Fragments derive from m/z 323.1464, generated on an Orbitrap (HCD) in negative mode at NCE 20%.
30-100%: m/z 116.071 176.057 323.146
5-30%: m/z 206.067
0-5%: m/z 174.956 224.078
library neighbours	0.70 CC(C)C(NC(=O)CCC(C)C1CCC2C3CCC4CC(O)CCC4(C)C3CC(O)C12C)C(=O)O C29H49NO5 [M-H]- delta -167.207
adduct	[M-H]-
candidate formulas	C16H24F4S (+0.6 ppm), C13H20N6O4 (-2.9 ppm), C15H29ClO3S (+3.3 ppm); 19 CHNOPSFCl formulas within 5 ppm
formula	C13H20N6O4
class	Amino acids, peptides, and analogues
smiles	CC(C)C(N)C(=O)OCCOCn1cnc2c(=O)nc(N)[nH]c21
name	Valacyclovir
